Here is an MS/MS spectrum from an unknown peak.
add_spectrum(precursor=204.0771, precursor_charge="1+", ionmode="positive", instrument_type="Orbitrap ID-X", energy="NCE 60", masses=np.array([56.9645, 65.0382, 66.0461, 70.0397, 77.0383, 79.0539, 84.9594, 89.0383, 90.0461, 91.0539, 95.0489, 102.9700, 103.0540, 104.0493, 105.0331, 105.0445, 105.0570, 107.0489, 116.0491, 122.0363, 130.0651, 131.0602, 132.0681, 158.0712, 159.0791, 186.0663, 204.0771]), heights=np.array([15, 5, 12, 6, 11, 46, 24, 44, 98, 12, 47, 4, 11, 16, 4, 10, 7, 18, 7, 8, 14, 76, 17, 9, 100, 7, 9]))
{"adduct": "[M+H]+", "formula": "C10H9N3O2", "smiles": "O=C(O)Cc1ccc(-n2cnnc2)cc1"}
